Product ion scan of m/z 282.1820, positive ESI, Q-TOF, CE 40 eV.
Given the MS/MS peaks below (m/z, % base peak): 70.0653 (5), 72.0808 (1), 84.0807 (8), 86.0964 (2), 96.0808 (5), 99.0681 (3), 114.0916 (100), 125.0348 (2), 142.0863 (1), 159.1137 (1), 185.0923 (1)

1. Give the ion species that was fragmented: [M+H]+
2. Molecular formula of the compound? C14H23N3O3
3. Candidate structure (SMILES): CC1CN(CC(=O)Nc2cc(C(C)(C)C)no2)CCO1
